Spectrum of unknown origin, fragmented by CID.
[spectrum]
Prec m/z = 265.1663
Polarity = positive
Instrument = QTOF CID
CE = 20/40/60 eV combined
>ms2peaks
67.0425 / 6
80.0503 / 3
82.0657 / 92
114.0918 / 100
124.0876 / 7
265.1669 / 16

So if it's [M+H]+, the molecule itself is 265.1663 - 1.0073 = 264.1590 Da.
For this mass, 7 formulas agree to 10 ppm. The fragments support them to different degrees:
C13H20N4O2 +1.5 ppm, 100%
C10H21FN4O3 -2.8 ppm, 100%
C11H25N2O3P -4.8 ppm, 99%
Candidate C13H20N4O2 preferred (+1.5 ppm, RDBE 6); candidates such as C10H21FN4O3 achieve the same coverage only with more heteroatom kinds.
Going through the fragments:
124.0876 C6H10N3+, loss of C7H11NO2
114.0918 C6H12NO+, loss of C7H9N3O
82.0657 C5H8N+, loss of C8H13N3O2
67.0425 C4H5N+, loss of C9H16N3O2
Explained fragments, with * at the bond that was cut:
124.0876 *Nc1cnc(CC)nc1
114.0918 *C1CC(OC)CN1C
82.0657 *C1CC(*)N(C)C1
Identity: (2S,4S)-N-(2-ethylpyrimidin-5-yl)-4-methoxy-1-methylpyrrolidine-2-carboxamide, C13H20N4O2, structure CCc1ncc(NC(=O)C2CC(OC)CN2C)cn1.
A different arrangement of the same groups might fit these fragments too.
